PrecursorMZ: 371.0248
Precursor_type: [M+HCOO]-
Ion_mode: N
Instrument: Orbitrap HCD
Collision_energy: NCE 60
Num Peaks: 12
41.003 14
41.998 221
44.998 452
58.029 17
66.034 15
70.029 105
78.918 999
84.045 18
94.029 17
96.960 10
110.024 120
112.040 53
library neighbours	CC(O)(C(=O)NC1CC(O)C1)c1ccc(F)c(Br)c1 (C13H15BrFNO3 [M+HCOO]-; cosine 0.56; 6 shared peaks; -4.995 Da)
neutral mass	326.0266
formula	C13H15BrN2O3
fragments	112.040 C5H6NO2-, 110.024 C5H4NO2-, 78.918 Br-, 70.029 C3H4NO-, 41.998 CNO-
smiles	COc1cc(Br)cc(CNC(=O)C2CC2C(N)=O)c1
